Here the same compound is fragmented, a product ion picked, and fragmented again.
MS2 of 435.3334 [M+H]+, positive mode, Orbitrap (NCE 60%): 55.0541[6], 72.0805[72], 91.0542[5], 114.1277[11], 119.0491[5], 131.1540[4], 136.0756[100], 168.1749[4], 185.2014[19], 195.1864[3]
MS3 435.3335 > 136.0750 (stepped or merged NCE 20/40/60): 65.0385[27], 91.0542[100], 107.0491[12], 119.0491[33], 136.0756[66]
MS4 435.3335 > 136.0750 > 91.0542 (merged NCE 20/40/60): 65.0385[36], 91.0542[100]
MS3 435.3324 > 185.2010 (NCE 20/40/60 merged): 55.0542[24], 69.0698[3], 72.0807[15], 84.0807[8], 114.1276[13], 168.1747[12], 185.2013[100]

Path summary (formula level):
C24H43N4O3+ -(C16H33N3O2)-> C8H10NO+ -(CH3NO)-> C7H7+
C24H43N4O3+ -(C13H18N2O3)-> C11H25N2+
formula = C24H42N4O3
class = Carboxylic acids and derivatives / Amino acids, peptides, and analogues
name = Philanthotoxin-74
smiles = CCCC(=O)NC(Cc1ccc(O)cc1)C(=O)NCCCCCCCNCCCCN
